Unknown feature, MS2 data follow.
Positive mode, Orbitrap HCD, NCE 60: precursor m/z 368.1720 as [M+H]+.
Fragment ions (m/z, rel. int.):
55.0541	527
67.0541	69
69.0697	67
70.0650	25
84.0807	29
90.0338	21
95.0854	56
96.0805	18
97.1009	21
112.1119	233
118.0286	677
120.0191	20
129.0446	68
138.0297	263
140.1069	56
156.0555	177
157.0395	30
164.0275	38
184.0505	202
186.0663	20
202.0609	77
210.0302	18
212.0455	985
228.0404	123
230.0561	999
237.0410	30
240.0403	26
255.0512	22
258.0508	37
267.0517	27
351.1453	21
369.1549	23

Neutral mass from [M+H]+: 368.1720 - 1.0073 = 367.1647 Da.
28 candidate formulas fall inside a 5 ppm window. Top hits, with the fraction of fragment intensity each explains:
C10H23FN9O3P +0.5 ppm, 74%
C19H21N5O3 +0.8 ppm, 98%
C14H22ClN9O +3.1 ppm, 63%
C13H22N9O2P +3.6 ppm, 53%
Top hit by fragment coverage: C19H21N5O3 [+0.8 ppm, RDBE 12]
Key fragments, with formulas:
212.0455 C11H6N3O2+, loss of C8H16N2O
184.0505 C10H6N3O+, loss of C9H16N2O2
156.0555 C9H6N3+, loss of C10H16N2O3
140.1069 C8H14NO+, loss of C11H8N4O2
112.1119 C7H14N+, loss of C12H8N4O3
95.0854 C7H11+, loss of C12H11N5O3
69.0697 C5H9+, loss of C14H13N5O3
67.0541 C5H7+, loss of C14H15N5O3
55.0541 C4H7+, loss of C15H15N5O3
Which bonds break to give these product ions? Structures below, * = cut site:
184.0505 *c1cc(-c2ccco2)n2cnc(*)c2n1
140.1069 *C(=O)N1CCCCCC1C
112.1119 *N1CCCCCC1C
95.0854 *CCCCCC(*)C
Formula C19H21N5O3 - structure CC1CCCCCN1C(=O)c1cc(-c2ccco2)n2cnc(C(N)=O)c2n1.
